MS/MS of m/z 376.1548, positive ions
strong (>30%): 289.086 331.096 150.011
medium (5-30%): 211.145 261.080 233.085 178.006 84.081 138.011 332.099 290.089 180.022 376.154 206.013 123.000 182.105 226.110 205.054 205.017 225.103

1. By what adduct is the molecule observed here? [M+H]+
2. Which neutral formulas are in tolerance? C18H22ClN5O2 (+3.5 ppm), C14H26N5O3PS (-5.0 ppm), C11H18F5N7O2 (+8.8 ppm), C11H27ClFN7S2 (+8.9 ppm), C10H21ClF3N9O (-9.2 ppm); 89 CHNOPSFCl formulas within 10 ppm
3. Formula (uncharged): C18H22ClN5O2
4. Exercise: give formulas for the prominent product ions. 331.096 C16H16ClN4O2+; 289.086 C14H14ClN4O+; 206.013 C9H5ClN3O+; 84.081 C5H10N+
5. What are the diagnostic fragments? 84.081 = tetrahydropyridinium (piperidine type)
6. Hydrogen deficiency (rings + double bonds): 10
7. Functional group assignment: amide; benzene ring; piperidine; aryl chloride
8. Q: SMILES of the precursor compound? CCNC(=O)CC1CCCCN1C(=O)c1cn(-c2cccc(Cl)c2)nn1
9. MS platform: Bruker timsTOF Pro 2
10. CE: stepped 20/40/60 eV
11. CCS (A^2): 194.4
